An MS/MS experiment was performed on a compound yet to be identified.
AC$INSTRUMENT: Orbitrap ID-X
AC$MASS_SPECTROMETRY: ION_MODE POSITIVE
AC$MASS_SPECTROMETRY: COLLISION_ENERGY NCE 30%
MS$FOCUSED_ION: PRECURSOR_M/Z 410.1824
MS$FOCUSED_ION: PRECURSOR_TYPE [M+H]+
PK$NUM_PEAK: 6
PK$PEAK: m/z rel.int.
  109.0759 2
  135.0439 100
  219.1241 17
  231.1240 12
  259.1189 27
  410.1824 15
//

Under [M+H]+, neutral M equals 410.1824 - 1.0073 = 409.1751 Da.
There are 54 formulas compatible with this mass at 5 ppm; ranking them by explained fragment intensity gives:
C21H23N5O4 +0.3 ppm, 100%
C16H24ClN9O2 +2.4 ppm, 100%
C18H24FN5O5 -2.5 ppm, 100%
Tied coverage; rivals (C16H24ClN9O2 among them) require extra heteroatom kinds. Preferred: C21H23N5O4, +0.3 ppm, RDBE 13.
Assign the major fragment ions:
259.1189 C13H15N4O2+, loss of C8H9NO2
231.1240 C12H15N4O+, loss of C9H9NO3
219.1241 C11H15N4O+, loss of C10H9NO3
135.0439 C8H7O2+, loss of C13H17N5O2; methylenedioxybenzyl or methoxybenzoyl
Q: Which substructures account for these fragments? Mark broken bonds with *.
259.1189 *C(=O)Cn1c(-n2nc(C)cc2C)nc(C)c(C)c1=O
231.1240 *Cn1c(-n2nc(C)cc2C)nc(C)c(C)c1=O
219.1241 *n1c(-n2nc(C)cc2C)nc(C)c(C)c1=O
135.0439 *Cc1ccc2c(c1)OCO2
Everything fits Cc1cc(C)n(-c2nc(C)c(C)c(=O)n2CC(=O)NCc2ccc3c(c2)OCO3)n1, a C21H23N5O4 molecule.
